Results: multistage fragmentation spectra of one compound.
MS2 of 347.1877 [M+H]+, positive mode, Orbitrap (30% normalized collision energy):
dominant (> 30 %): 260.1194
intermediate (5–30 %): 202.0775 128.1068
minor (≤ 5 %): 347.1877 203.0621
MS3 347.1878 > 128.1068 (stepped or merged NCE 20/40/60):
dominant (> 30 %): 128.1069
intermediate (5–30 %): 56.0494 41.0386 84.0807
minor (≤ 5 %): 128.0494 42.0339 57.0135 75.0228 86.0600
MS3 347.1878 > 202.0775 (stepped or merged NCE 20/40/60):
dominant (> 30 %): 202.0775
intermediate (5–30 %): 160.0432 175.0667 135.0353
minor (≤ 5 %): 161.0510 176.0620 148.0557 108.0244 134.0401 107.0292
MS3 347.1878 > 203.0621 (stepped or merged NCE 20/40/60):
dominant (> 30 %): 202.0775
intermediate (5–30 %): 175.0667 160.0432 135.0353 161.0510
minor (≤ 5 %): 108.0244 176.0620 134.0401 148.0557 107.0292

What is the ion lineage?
C18H24FN4O2+ -(C11H10FN3O)-> C7H14NO+
C18H24FN4O2+ -(C7H15NO2)-> C11H9FN3+
C18H24FN4O2+ -(C7H16N2O)-> C11H8FN2O+
Question: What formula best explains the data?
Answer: C18H23FN4O2
Question: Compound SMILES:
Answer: Cc1nc2cc(F)cc(C(=O)NC(C)CN3CCOCC3)c2nc1C
